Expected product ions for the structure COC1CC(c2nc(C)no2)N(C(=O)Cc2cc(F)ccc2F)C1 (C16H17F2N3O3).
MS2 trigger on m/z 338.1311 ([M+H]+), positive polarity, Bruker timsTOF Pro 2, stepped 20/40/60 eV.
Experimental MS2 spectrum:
Big peaks, above 30% of base peak: 100.076; 127.036. Mid-size peaks, 5-30%: 68.050; 184.109; 254.099; 338.132. Small peaks, below 5%: 101.020; 107.030.
CCS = 171.8
